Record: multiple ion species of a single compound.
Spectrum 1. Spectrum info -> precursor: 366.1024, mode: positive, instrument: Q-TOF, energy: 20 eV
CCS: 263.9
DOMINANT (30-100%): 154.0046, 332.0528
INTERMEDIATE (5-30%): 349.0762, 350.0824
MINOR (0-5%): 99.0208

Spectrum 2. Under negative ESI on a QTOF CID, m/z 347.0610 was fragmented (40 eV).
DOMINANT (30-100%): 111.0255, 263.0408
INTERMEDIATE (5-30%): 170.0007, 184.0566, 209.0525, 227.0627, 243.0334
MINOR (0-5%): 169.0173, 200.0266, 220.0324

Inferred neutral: 348.0686 from 366.1024 as [M+NH4]+; 348.0683 from 347.0610 as [M-H]-
{"formula": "C17H14ClFN2O3", "fragments": "from the [M-H]- precursor, 169.0173 C7H6ClN2O-, 111.0255 C6H4FO-", "smiles": "NC(=O)c1ccc(Cl)c(NC(=O)C2(Oc3ccccc3F)CC2)c1"}
